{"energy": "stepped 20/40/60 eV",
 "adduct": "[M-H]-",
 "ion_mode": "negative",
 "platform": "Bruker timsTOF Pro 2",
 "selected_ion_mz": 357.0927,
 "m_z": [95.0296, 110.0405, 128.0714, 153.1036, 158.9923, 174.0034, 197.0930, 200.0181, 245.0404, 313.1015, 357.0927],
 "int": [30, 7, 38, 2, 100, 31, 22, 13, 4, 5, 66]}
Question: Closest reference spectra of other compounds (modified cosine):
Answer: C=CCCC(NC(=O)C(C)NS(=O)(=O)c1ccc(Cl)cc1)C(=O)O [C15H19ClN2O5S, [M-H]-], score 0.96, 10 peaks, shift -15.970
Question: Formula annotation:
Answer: C15H19FN2O5S
Question: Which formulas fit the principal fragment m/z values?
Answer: 313.1015 C14H18FN2O3S-; 245.0404 C9H10FN2O3S-; 197.0930 C9H13N2O3-; 174.0034 C6H5FNO2S-; 158.9923 C6H4FO2S-; 128.0714 C6H10NO2-; 95.0296 C6H4F-
Question: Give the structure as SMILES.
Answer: CC(NS(=O)(=O)c1ccc(F)cc1)C(=O)NC1(C(=O)O)CCCC1
